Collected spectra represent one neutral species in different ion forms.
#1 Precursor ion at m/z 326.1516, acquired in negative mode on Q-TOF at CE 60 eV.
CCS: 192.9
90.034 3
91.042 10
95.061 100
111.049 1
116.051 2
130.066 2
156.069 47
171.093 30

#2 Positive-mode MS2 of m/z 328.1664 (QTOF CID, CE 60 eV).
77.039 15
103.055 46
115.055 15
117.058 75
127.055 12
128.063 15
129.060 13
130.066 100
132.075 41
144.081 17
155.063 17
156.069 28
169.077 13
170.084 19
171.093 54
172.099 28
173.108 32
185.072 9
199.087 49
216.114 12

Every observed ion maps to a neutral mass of 327.1589 from 326.1516 as [M-H]-, 327.1591 from 328.1664 as [M+H]+.
1. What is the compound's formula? C18H21N3O3
2. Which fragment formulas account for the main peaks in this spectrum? from the [M-H]- precursor, 171.093 C11H11N2-; 95.061 C5H7N2-; 90.034 C6H4N-
3. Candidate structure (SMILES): Cc1cc(C)n(-c2ccc(C(=O)NC3CCC(C(=O)O)C3)cc2)n1
4. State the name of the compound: 3-[4-(3,5-dimethyl-1H-pyrazol-1-yl)benzamido]cyclopentane-1-carboxylic acid
